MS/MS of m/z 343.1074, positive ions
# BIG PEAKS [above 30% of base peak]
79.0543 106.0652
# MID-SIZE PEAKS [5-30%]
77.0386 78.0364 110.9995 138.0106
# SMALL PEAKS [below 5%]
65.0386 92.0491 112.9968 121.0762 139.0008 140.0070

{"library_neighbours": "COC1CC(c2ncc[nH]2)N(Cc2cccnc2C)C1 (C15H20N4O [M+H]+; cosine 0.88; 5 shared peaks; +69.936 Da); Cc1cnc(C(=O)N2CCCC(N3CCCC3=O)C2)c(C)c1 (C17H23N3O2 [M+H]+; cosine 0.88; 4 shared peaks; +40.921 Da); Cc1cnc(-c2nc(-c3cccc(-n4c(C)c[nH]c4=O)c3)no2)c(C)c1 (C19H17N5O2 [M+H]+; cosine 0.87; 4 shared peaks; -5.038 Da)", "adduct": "[M+H]+", "candidate_formulas": "C16H15ClN6O (+1.6 ppm), C9H11F5N8O (+7.4 ppm), C11H12F6N6 (-7.7 ppm), C19H11FN6 (-8.2 ppm); 90 CHNOPSFCl formulas within 10 ppm", "formula": "C16H15ClN6O", "smiles": "Cc1cccnc1CNC(=O)Cn1nnc(-c2ccc(Cl)cc2)n1", "instrument": "Bruker timsTOF Pro 2", "collision_energy": "60 eV", "ccs": "184.7"}
